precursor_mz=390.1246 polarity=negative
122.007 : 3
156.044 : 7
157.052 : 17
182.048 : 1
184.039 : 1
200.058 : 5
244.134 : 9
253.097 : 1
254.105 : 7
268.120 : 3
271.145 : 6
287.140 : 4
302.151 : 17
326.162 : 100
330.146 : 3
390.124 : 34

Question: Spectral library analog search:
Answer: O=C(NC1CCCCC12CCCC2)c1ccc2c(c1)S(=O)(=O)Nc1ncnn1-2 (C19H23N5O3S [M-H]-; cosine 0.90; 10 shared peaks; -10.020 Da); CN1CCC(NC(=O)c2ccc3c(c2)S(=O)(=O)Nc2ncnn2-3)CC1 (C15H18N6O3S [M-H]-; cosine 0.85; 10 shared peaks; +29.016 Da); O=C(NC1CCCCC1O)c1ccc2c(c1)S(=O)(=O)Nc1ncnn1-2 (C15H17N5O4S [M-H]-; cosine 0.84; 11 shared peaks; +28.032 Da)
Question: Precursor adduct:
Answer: [M-H]-
Question: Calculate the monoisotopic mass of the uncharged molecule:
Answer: 391.1314
Question: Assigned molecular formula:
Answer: C17H21N5O4S
Question: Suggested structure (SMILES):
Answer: CC1(C)CC(NC(=O)c2ccc3c(c2)S(=O)(=O)Nc2ncnn2-3)C(C)(C)O1
Question: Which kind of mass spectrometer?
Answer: Bruker timsTOF Pro 2
Question: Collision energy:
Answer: 40 eV
Question: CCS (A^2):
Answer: 197.8
